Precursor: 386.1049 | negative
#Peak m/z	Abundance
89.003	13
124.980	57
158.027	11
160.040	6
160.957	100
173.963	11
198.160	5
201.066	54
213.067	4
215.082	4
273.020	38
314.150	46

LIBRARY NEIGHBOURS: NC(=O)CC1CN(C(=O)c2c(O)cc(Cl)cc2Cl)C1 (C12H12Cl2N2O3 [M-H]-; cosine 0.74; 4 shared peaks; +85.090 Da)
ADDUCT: [M-H]-
CANDIDATE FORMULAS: C17H23Cl2N3O3 (+1.4 ppm), C15H18F5NO5 (+4.3 ppm), C13H27ClN3O4PS (-6.9 ppm); 129 CHNOPSFCl formulas within 10 ppm
FORMULA: C17H23Cl2N3O3
NAME: N-(butan-2-yl)-2-[4-(2,4-dichloro-6-hydroxybenzoyl)piperazin-1-yl]acetamide
SMILES: CCC(C)NC(=O)CN1CCN(C(=O)c2c(O)cc(Cl)cc2Cl)CC1
INSTRUMENT: Bruker timsTOF Pro 2
COLLISION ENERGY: 60 eV
CCS: 187.3
